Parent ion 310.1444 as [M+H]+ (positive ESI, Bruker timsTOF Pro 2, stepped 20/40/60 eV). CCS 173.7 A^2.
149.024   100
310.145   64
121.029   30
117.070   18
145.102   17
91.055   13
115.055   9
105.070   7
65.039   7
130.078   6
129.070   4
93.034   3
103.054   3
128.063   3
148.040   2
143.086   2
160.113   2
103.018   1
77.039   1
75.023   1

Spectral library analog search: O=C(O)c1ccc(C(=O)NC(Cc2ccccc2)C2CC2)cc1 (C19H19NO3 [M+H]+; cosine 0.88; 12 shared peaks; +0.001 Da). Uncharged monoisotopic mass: 309.1365. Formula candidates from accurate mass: C19H19NO3 (+2.0 ppm), C9H17F2N7O3 (+3.3 ppm), C9H17F6N5 (-5.5 ppm), C17H16FN5 (-6.0 ppm); 32 CHNOPSFCl formulas within 10 ppm. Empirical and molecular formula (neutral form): C19H19NO3. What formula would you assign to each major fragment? 149.024 C8H5O3+; 145.102 C11H13+; 121.029 C7H5O2+; 117.070 C9H9+; 115.055 C9H7+; 105.070 C8H9+; 91.055 C7H7+; 65.039 C5H5+. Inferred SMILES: CCC1c2ccccc2CCN1C(=O)c1cccc(C(=O)O)c1.
